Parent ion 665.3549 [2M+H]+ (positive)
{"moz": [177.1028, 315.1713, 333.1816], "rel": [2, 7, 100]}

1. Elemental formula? C18H24N2O4
2. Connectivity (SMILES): CCC(CC)(CC(=O)Nc1ccc(N2CCCC2=O)cc1)C(=O)O
3. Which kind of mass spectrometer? Bruker timsTOF Pro 2
4. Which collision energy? 20 eV
5. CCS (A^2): 253.9
